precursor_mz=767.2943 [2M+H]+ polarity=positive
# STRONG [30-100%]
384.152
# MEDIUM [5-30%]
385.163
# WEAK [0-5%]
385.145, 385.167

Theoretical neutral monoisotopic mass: 383.1445
Formula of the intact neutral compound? C21H19F2N3O2
Precursor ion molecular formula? C42H39F4N6O4+
What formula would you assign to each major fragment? 384.152 C21H20F2N3O2+
MS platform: Bruker timsTOF Pro 2
CE: 20 eV
Collision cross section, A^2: 278.1
